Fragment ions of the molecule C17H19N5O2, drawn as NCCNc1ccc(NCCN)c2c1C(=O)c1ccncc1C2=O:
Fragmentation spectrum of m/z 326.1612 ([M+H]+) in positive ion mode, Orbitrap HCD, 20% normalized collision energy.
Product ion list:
44.0495, 8 "C2H6N+"
61.0759, 6 "C2H9N2+"
158.0838, 6 "C10H10N2+"
252.0765, 12 "C14H10N3O2+"
264.0768, 3 "C15H10N3O2+"
266.0922, 100 "C15H12N3O2+"
274.0973, 4 "C17H12N3O+"
283.1190, 21 "C15H15N4O2+"
292.1081, 63 "C17H14N3O2+"
309.1346, 18 "C17H17N4O2+"
326.1612, 23 "C17H20N5O2+"
